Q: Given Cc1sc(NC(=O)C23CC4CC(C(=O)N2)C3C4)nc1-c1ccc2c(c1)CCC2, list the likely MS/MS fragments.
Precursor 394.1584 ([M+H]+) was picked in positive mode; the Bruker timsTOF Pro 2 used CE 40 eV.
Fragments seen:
136.076:26 161.043:4 189.073:8 231.096:100 251.086:7 257.075:6 295.127:7 323.122:4 349.138:6 366.164:6 377.135:5 394.159:19
CCS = 206.5
